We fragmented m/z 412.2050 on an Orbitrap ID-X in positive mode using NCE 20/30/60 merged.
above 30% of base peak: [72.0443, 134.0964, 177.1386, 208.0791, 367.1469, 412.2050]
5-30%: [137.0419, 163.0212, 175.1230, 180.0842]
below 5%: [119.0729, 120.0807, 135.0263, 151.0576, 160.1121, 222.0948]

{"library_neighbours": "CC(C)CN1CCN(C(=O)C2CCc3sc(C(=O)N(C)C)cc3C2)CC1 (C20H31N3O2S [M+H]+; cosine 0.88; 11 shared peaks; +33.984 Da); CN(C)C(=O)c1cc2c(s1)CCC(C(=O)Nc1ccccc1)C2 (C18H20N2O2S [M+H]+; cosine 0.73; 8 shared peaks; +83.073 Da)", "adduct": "[M+H]+", "candidate_formulas": "C23H29N3O2S (-0.8 ppm), C12H26FN9O6 (-3.1 ppm), C20H27F6NO (-4.8 ppm); 47 CHNOPSFCl formulas within 5 ppm", "formula": "C23H29N3O2S", "smiles": "Cc1cccc(N2CCN(C(=O)C3CCc4sc(C(=O)N(C)C)cc4C3)CC2)c1", "name": "N,N-DIMETHYL-5-[4-(3-METHYLPHENYL)PIPERAZINE-1-CARBONYL]-4,5,6,7-TETRAHYDRO-1-BENZOTHIOPHENE-2-CARBOXAMIDE"}
